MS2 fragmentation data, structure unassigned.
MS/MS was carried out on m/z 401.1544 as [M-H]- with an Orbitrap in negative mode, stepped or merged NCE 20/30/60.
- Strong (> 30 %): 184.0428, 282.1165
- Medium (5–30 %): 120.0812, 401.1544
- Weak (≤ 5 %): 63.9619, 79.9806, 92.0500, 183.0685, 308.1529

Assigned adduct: [M-H]-. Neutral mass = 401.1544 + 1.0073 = 402.1617 Da.
Taking C21H26N2O4S from the 66 candidates at 5 ppm (+0.9 ppm error, RDBE 10).
Proposed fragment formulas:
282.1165 C14H20NO3S-, loss of C7H5NO
184.0428 C8H10NO2S-, loss of C13H15NO2
120.0812 C8H10N-, loss of C13H15NO4S
92.0500 C6H6N-, loss of C15H19NO4S
Taken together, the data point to C1CCC(OC(=O)Nc2ccccc2)CC1NS(=O)(=O)c1cc(C)ccc1C (C21H26N2O4S).
